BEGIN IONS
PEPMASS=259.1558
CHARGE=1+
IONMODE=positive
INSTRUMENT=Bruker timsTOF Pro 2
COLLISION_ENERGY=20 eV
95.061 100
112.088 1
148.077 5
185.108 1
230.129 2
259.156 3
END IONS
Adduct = [M+H]+
Neutral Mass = 258.1481
Candidate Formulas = C14H18N4O (+1.8 ppm), C14H26S2 (+3.6 ppm), C13H23ClN2O (-5.3 ppm), C9H18F4N4 (+6.8 ppm), C8H20F2N4O3 (-7.1 ppm); 10 CHNOPSFCl formulas within 10 ppm
Formula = C14H18N4O
Fragments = 148.077 C9H10NO+, 95.061 C5H7N2+
Groups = amide, primary amine, benzene ring, pyrazole
Smiles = Cn1cc(CNC(=O)C(CN)c2ccccc2)cn1
